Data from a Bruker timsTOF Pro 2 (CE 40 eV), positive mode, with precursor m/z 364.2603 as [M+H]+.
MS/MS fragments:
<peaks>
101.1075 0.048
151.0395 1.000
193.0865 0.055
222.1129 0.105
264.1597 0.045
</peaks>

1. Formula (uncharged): C20H33N3O3
2. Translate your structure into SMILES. N1(C(C)(C)CNC(=O)c2ccc(OC)cc2OC(C)C)CCN(C)CC1
